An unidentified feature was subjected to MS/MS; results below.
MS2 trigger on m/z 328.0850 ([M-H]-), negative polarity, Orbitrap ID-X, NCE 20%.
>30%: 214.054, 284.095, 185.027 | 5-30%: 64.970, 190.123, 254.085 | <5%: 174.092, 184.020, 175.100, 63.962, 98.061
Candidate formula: C14H19NO6S
Structure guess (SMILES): COc1ccc(S(=O)(=O)N(C)C2CCOC2)c(CC(=O)O)c1
